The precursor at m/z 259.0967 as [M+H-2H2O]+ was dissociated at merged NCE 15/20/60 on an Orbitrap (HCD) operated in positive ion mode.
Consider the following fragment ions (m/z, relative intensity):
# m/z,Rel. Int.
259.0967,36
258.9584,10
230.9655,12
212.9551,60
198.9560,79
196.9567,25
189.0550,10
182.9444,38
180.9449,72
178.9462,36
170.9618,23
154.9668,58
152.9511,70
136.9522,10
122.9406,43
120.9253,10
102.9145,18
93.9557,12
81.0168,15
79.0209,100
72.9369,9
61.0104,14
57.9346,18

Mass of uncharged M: 294.1103. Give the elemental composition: C15H18O6. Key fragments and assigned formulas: 189.0550 C11H9O3+. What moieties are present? phenol, alcohol, methoxy, benzene ring. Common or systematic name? 3-(2,4-dihydroxypentyl)-8-hydroxy-6-methoxyisochromen-1-one. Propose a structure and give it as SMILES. COc1cc(O)c2c(=O)oc(CC(O)CC(C)O)cc2c1.
